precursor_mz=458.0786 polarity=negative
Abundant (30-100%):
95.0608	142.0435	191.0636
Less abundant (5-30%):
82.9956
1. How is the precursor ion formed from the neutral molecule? [M+Cl]-
2. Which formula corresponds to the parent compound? C19H22FN3O3S2
3. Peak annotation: 95.0608 C5H7N2-; 82.9956 C4H3S-
4. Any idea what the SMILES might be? c1(C)cc(C)nn1C(CNS(=O)(=O)c1ccc(OCC)c(F)c1)c1ccsc1
5. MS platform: Orbitrap ID-X
6. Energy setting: 60% (normalized)
